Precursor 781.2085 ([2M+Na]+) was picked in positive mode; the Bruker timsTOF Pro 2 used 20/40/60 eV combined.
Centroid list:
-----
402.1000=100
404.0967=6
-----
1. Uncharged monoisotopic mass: 379.1099
2. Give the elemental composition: C18H19ClFN3O3
